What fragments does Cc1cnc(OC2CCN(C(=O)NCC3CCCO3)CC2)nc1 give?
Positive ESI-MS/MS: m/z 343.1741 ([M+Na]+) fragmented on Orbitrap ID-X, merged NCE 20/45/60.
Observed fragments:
84.0804;0.023 133.0369;0.147 133.0756;0.062 134.0789;0.053 216.1107;0.029
233.1261;0.091 343.1735;1.000
